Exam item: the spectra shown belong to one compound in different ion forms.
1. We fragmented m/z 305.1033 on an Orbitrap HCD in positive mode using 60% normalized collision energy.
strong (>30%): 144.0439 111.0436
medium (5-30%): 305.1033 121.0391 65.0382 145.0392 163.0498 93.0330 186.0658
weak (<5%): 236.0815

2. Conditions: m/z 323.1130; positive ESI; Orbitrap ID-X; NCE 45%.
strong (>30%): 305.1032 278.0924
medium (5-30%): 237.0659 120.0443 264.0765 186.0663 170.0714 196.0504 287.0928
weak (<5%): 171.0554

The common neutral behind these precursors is 322.1066 from 305.1033 as [M+H-H2O]+; 322.1057 from 323.1130 as [M+H]+.
formula	C17H14N4O3
fragments	from the [M+H-H2O]+ precursor, 186.0658 C10H8N3O+; 93.0330 C6H5O+; 65.0382 C5H5+
smiles	O=C(O)c1ccccc1Nc1ccnc(Nc2cccc(O)c2)n1
name	4-anilinopyrimidine 8c
